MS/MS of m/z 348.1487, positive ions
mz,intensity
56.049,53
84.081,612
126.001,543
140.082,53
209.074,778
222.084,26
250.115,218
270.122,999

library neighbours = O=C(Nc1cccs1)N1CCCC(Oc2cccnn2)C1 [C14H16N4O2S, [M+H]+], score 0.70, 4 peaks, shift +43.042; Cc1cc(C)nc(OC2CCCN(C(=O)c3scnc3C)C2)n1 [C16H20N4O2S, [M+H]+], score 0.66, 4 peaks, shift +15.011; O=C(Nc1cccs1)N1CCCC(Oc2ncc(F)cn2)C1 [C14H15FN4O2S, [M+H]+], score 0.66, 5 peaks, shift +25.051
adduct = [M+H]+
formula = C16H21N5O2S
fragments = 84.081 C5H10N+, 56.049 C3H6N+
rdbe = 9
smiles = Cc1ncsc1C(=O)N1CCCC(Oc2nccnc2N(C)C)C1
instrument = Orbitrap ID-X
collision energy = 30% (normalized)
